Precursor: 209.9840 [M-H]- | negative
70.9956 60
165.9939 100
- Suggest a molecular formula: C6H4F3NO2S
- Which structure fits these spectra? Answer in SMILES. Cc1nc(C(F)(F)F)sc1C(=O)O
- MS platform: Orbitrap ID-X
- Which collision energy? NCE 20
